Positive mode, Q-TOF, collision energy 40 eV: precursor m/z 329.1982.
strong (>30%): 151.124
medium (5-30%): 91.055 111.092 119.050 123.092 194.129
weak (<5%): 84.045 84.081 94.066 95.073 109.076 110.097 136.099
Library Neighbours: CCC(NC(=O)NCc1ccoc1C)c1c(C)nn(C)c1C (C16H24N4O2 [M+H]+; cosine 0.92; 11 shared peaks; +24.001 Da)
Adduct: [M+H]+
Neutral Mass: 328.1899
Formula: C18H24N4O2
Diagnostic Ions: 91.055 = benzyl/tropylium
Name: 3-(2,3-dihydro-1-benzofuran-3-yl)-1-[1-(1,3,5-trimethyl-1H-pyrazol-4-yl)propyl]urea
Smiles: CCC(NC(=O)NC1COc2ccccc21)c1c(C)nn(C)c1C
